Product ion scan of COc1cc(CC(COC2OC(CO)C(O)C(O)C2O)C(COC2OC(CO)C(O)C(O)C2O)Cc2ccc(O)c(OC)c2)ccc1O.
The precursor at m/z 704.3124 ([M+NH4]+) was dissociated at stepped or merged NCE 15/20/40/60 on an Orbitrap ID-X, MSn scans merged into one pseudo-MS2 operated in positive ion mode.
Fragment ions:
66.046 99 C5H6+
91.054 51 C7H7+
94.041 124 C6H6O+
103.054 202 C8H7+
105.070 77 C8H9+
122.036 87 C7H6O2+
131.049 130 C9H7O+
133.065 159 C9H9O+
135.080 73 C9H11O+
137.060 999 C8H9O2+
145.065 48 C10H9O+
151.075 65 C9H11O2+
163.075 358 C10H11O2+
295.133 141 C19H19O3+
327.159 404 C20H23O4+
345.170 218 C20H25O5+
